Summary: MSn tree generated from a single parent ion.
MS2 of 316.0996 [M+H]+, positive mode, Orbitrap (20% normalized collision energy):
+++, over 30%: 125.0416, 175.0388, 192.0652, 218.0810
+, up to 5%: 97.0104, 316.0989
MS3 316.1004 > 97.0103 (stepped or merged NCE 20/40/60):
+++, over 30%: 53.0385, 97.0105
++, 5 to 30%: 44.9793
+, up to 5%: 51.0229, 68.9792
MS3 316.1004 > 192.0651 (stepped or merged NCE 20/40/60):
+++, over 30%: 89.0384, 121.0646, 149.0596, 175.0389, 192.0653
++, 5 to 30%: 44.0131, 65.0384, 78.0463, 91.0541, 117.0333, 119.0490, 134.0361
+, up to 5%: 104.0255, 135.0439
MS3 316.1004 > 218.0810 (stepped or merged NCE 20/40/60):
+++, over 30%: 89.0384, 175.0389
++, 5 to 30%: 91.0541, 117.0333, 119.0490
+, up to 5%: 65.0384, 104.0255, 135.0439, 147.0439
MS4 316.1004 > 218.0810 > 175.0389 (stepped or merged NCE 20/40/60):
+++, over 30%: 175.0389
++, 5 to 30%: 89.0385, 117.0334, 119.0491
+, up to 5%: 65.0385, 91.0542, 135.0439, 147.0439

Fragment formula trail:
C17H18NO3S+ -(C12H13NO3)-> C5H5S+
C17H18NO3S+ -(C7H8S)-> C10H10NO3+
C17H18NO3S+ -(C5H6S)-> C12H12NO3+ -(C2H5N)-> C10H7O3+
Q: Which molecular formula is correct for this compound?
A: C17H17NO3S
Q: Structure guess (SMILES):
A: COc1cccc2cc(C(=O)NC(C)Cc3cccs3)oc12
